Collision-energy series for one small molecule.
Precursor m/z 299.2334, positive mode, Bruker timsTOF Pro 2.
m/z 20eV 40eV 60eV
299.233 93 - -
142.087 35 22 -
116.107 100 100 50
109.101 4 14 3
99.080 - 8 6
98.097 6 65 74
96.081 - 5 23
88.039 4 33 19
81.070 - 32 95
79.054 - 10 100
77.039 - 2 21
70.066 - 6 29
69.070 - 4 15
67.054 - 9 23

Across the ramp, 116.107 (C6H14NO+) is the base peak at the low end and 79.054 (C6H7+) at the high end.
1. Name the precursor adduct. [M+H]+
2. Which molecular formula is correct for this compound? C16H30N2O3
3. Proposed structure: CCC1(CC)C(NC(=O)N2CCCC(CO)C2)CC1OC
